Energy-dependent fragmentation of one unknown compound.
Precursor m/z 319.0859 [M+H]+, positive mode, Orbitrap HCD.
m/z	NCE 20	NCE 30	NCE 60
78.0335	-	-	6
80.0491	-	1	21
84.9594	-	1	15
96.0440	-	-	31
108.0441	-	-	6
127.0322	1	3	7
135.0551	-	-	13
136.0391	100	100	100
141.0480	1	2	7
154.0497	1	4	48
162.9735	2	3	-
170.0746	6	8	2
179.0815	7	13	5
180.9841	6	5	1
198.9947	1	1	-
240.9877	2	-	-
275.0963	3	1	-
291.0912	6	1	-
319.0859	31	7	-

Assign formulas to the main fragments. 179.0815 C9H11N2O2+; 136.0391 C7H6NO2+; 135.0551 C7H7N2O+; 96.0440 C5H6NO+; 80.0491 C5H6N+
Molecular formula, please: C14H14N4O3S
Predicted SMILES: COc1ncccc1C(=O)N1CCN(c2nccs2)C(=O)C1
